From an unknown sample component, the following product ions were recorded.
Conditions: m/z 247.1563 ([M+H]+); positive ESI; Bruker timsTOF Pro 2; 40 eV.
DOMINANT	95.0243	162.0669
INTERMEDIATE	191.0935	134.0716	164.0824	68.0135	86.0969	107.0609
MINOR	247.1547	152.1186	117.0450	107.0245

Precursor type [M+H]+; M(neutral) = 247.1563 - 1.0073 = 246.1490 Da.
Note: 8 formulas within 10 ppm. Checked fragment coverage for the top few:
C10H19FN4O2 -0.7 ppm, 7%
C13H18N4O +3.9 ppm, 100%
C13H26S2 +5.8 ppm, 10%
C10H22N4OS -9.8 ppm, 7%
Anyone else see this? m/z 162.0669 fits C8H8N3O+ from C13H18N4O but nothing from C13H26S2.
Of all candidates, C13H18N4O explains the product ions best (+3.9 ppm, RDBE 7).
Fragment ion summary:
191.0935 C9H11N4O+, loss of C4H8
164.0824 C8H10N3O+, loss of C5H9N
162.0669 C8H8N3O+, loss of C5H11N
134.0716 C7H8N3+, loss of C6H11NO
86.0969 C5H12N+, loss of C8H7N3O
68.0135 C3H2NO+, loss of C10H17N3
Pieces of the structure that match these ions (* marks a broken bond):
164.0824 *C(=O)c1cnc(C2CC2)nc1N
162.0669 *C(=O)c1cnc(C2CC2)nc1N
134.0716 *c1cnc(C2CC2)nc1N
86.0969 *N1CC(CC)C1
Our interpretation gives 2-cyclopropyl-5-(3-ethylazetidine-1-carbonyl)pyrimidin-4-amine (C13H18N4O): CCC1CN(C(=O)c2cnc(C3CC3)nc2N)C1
